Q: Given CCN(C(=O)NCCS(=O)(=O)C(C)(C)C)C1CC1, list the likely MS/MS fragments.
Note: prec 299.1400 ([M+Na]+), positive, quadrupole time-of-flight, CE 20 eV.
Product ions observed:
157.989[58] <C3H5NNaO3S+>; 159.985[3]; 214.051[6] <C7H13NNaO3S+>; 243.078[100] <C8H16N2NaO3S+>; 245.075[7]; 299.140[94] <C12H24N2NaO3S+>
CCS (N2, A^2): 169.8
